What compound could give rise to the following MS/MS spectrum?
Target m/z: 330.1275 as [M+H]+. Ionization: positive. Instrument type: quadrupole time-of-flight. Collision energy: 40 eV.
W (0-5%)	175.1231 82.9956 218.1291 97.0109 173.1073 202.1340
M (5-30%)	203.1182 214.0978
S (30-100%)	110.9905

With [M+H]+ as the ion type, we get M = 330.1275 - 1.0073 = 329.1202.
Of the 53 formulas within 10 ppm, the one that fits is C17H19N3O2S (+1.3 ppm, RDBE 10).
Formulas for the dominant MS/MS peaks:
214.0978 C12H12N3O+, loss of C5H8OS
203.1182 C12H15N2O+, loss of C5H5NOS
110.9905 C5H3OS+, loss of C12H17N3O
The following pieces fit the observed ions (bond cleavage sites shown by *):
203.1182 *c1cc(C(N)=O)ccc1N1CCCCC1
110.9905 *C(=O)c1cccs1
Compound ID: N-[5-carbamoyl-2-(piperidin-1-yl)phenyl]thiophene-2-carboxamide; molecular formula C17H19N3O2S; SMILES NC(=O)c1ccc(N2CCCCC2)c(NC(=O)c2cccs2)c1
